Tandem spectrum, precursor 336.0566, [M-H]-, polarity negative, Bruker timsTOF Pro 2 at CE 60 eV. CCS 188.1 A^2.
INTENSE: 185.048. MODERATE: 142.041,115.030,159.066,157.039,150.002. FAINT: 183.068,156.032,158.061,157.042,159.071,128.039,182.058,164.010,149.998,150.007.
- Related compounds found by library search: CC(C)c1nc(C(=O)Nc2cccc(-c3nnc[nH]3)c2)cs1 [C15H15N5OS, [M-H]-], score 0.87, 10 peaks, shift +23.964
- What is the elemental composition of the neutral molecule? C16H11N5O2S
- Exercise: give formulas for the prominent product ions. 185.048 C9H5N4O-, 159.066 C8H7N4-, 150.002 C7H4NOS-, 142.041 C8H4N3-
- Record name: 2-(furan-3-yl)-N-[3-(4H-1,2,4-triazol-3-yl)phenyl]-1,3-thiazole-4-carboxamide
- Compound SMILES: O=C(Nc1cccc(-c2nnc[nH]2)c1)c1csc(-c2ccoc2)n1
